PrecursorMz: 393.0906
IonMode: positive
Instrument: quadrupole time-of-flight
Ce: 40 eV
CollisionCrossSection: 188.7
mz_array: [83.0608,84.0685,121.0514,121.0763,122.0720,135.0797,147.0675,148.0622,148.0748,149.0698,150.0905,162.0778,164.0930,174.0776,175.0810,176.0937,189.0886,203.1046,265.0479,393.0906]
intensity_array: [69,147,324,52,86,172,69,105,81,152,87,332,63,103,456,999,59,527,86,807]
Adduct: [M+H]+
Candidate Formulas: C11H20ClF2N4O5P (+1.4 ppm), C16H17ClN6O2S (+2.8 ppm), C13H15ClF2N6O4 (+5.6 ppm), C18H17ClF4O3 (+7.9 ppm), C9H13F5N8O2S (+7.9 ppm); 197 CHNOPSFCl formulas within 10 ppm
Formula: C16H17ClN6O2S
Fragments: 203.1046 C9H11N6+; 176.0937 C8H10N5+; 162.0778 C7H8N5+
Smiles: Cc1cc(Cl)ccc1S(=O)(=O)N1CCN(c2ccc3nncn3n2)CC1
Name: 1-(4-chloro-2-methylbenzenesulfonyl)-4-{[1,2,4]triazolo[4,3-b]pyridazin-6-yl}piperazine
